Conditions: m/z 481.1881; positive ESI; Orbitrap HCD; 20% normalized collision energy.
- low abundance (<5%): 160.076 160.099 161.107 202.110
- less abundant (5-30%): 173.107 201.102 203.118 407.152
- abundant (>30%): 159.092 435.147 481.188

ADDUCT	[M+H]+
FORMULA	C25H25FN4O5
SMILES	CCOC(=O)c1nn(-c2ccc(F)cc2)c(=O)cc1OCC(=O)N1CCN(c2ccccc2)CC1
